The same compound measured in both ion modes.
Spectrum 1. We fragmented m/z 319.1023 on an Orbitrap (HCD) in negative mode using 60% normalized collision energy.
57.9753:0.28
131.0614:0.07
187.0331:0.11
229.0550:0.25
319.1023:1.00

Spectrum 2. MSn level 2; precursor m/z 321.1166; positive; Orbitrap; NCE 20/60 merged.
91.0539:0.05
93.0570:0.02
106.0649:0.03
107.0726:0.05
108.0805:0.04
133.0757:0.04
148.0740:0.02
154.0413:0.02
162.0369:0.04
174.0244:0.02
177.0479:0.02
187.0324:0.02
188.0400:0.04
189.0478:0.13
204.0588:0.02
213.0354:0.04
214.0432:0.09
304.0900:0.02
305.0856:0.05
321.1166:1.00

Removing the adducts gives 320.1096 from 319.1023 as [M-H]-; 320.1093 from 321.1166 as [M+H]+.
1. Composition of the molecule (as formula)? C18H16N4S
2. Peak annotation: from the [M+H]+ precursor, 305.0856 C17H13N4S+, 214.0432 C11H8N3S+, 213.0354 C11H7N3S+, 107.0726 C7H9N+, 91.0539 C7H7+
3. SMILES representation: Cc1cccc(Nc2ncnc3c2sc2c(C)cc(C)nc23)c1
